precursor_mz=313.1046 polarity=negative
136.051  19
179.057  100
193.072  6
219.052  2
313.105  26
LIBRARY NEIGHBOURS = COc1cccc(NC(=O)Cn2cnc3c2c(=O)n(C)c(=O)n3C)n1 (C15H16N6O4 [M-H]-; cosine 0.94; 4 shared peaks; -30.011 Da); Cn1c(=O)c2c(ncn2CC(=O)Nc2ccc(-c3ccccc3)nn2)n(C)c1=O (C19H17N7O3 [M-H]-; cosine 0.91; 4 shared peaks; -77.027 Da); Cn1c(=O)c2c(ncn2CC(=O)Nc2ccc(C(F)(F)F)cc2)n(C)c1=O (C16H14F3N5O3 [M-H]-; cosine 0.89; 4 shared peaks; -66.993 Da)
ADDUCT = [M-H]-
FORMULA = C14H14N6O3
PRECURSOR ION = C14H13N6O3-
SMILES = Cn1c(=O)c2c(ncn2CC(=O)Nc2ccncc2)n(C)c1=O
INSTRUMENT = Orbitrap ID-X
COLLISION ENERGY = NCE 30%
